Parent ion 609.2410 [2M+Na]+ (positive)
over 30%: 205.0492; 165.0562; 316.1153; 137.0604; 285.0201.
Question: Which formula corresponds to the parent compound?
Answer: C15H19NO5
Question: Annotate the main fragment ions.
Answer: 316.1153 C15H19NNaO5+, 205.0492 C11H9O4+, 165.0562 C9H9O3+, 137.0604 C8H9O2+
Question: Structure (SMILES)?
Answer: COc1ccc(C(=O)N2CCCCC2C(=O)O)c(OC)c1
Question: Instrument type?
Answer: Bruker timsTOF Pro 2
Question: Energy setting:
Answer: 60 eV
Question: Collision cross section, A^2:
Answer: 239.1
